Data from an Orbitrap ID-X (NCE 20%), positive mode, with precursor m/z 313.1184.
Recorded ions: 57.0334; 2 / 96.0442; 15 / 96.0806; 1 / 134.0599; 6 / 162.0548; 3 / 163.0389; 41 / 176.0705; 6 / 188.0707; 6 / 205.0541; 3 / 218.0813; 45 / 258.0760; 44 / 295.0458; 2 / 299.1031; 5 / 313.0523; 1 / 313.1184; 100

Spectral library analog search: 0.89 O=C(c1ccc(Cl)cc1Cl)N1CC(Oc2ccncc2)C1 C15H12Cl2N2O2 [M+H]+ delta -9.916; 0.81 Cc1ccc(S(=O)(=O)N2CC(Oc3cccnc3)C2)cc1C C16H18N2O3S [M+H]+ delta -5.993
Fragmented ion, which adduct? [M+H]+
Which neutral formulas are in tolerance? C17H16N2O4 (+0.4 ppm), C12H17ClN6O2 (+3.1 ppm), C14H17FN2O5 (-3.3 ppm), C12H25ClN2OS2 (+4.6 ppm), C15H21O5P (-4.9 ppm); 25 CHNOPSFCl formulas within 5 ppm
Which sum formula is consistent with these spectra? C17H16N2O4
Write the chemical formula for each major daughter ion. 218.0813 C12H12NO3+; 176.0705 C10H10NO2+; 163.0389 C9H7O3+; 134.0599 C8H8NO+; 96.0442 C5H6NO+
Tentative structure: C(=O)(OC)c1ccc(C(=O)N2CC(Oc3cccnc3)C2)cc1
